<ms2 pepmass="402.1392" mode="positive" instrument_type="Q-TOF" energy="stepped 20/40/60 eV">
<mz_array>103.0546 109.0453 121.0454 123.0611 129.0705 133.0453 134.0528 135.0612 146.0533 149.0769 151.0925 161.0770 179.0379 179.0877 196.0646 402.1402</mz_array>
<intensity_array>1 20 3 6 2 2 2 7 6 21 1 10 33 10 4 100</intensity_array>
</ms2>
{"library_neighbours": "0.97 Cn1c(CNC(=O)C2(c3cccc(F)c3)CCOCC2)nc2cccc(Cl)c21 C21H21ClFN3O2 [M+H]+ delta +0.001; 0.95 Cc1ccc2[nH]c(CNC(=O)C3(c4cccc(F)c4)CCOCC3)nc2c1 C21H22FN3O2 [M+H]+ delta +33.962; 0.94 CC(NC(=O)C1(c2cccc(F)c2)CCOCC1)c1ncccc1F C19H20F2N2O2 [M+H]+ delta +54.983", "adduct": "[M+H]+", "formula": "C21H21ClFN3O2", "fragments": "179.0877 C11H12FO+; 149.0769 C10H10F+; 109.0453 C7H6F+", "diagnostic_ions": "109.0453 = fluorobenzyl", "rdbe": "12", "groups": "amide, benzene ring, imidazole, aryl fluoride, aryl chloride", "smiles": "Cn1c(CNC(=O)C2(c3cccc(F)c3)CCOCC2)nc2cc(Cl)ccc21"}
